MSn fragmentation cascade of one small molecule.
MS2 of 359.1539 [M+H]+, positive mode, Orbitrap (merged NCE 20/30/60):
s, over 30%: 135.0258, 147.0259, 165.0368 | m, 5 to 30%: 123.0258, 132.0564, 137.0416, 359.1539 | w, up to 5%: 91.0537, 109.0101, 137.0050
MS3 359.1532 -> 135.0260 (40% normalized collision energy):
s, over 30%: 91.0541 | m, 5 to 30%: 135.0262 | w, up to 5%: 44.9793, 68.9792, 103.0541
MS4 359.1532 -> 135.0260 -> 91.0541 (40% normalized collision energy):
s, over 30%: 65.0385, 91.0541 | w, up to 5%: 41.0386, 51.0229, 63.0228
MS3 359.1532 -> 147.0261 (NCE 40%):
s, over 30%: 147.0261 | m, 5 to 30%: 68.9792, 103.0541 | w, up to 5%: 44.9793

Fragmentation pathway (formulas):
C18H23N4O2S+ -(C10H16N4O2)-> C8H7S+ -(CS)-> C7H7+
C18H23N4O2S+ -(C9H16N4O2)-> C9H7S+
Determine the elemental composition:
C18H22N4O2S
What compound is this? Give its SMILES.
CCSc1ccccc1C(=O)N1CCC(n2cc(NC(C)=O)cn2)C1
